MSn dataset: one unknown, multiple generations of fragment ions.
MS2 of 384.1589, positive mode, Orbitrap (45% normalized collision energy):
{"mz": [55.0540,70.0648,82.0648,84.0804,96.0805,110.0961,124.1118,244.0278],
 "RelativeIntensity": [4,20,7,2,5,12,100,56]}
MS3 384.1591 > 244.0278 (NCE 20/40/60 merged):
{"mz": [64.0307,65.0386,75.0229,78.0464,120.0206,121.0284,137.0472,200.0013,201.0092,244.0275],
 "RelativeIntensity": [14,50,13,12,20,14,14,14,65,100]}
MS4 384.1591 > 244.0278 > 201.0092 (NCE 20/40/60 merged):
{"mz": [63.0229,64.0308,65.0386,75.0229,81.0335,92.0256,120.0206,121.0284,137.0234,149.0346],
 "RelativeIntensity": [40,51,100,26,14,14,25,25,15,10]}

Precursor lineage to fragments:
C17H26N3O5S+ -(C8H16N2)-> C9H10NO5S+ -(C2H3O)-> C7H7NO4S+
Adduct:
[M+H]+
Elemental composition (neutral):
C17H25N3O5S
Assigned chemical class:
Benzenesulfonamides
2D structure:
C1CC(CNC(=O)c2cc(S(N)(=O)=O)cc(OC)c2OC)N(CC=C)C1
Name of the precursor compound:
Veralipride
